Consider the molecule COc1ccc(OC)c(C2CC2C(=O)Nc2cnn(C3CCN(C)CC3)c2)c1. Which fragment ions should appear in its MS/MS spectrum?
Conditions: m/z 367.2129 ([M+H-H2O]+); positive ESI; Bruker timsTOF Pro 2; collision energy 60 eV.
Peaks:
**>30%** 91.055	117.071	119.086	120.056	134.072	136.051	162.067
**5-30%** 91.030	93.045	105.070	115.055	119.025	128.063	130.078	145.102	206.093
